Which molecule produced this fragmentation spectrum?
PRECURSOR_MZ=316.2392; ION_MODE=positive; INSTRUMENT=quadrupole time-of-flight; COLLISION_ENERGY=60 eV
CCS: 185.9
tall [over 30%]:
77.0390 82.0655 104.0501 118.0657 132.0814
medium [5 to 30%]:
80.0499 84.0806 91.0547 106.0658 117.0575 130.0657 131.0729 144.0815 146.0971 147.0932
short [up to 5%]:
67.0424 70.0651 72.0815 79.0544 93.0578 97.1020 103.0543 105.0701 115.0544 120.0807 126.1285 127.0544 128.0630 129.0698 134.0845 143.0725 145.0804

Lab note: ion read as [M+H-H2O]+, so M = 316.2392 + 17.0033 = 333.2425 Da.
11 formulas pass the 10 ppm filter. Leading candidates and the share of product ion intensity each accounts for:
C16H32FN3O3 -0.8 ppm, 28%
C19H31N3O2 +2.6 ppm, 96%
C12H28FN9O +7.2 ppm, 51%
Of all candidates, C19H31N3O2 explains the product ions best (+2.6 ppm, RDBE 6).
What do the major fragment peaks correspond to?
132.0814 C9H10N+, loss of C10H20N2O
118.0657 C8H8N+, loss of C11H22N2O
104.0501 C7H6N+, loss of C12H24N2O
82.0655 C5H8N+, loss of C14H22N2O
77.0390 C6H5+, loss of C13H25N3O; phenyl
Each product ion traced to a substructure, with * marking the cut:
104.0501 *NCc1ccccc1*
77.0390 *c1ccccc1*
Hence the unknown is CNC(=O)COc1ccccc1CNC1CC(C)(C)NC(C)(C)C1, corresponding to C19H31N3O2.
